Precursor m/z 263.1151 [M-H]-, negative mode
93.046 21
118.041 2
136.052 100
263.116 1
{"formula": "C12H16N4O3", "fragments": "136.052 C6H6N3O-, 93.046 C5H5N2-", "groups": "amide; urea; pyridine", "smiles": "CC1(NC(=O)Nc2ccc(C(N)=O)nc2)CCOC1", "instrument": "Bruker timsTOF Pro 2", "collision_energy": "20/40/60 eV combined", "ccs": "164.5"}
